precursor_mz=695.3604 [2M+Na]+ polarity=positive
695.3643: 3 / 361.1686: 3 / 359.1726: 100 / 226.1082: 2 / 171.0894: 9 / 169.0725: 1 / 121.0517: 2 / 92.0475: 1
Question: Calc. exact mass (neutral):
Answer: 336.1838
Question: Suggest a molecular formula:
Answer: C21H24N2O2
Question: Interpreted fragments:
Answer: 359.1726 C21H24N2NaO2+, 171.0894 C9H12N2Na+
Question: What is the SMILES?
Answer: CC(Oc1ccc2c(c1)CCC2)C(=O)N1CCCC1c1ccccn1
Question: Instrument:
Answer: Bruker timsTOF Pro 2
Question: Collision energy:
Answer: 20/40/60 eV combined
Question: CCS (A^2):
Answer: 264.6
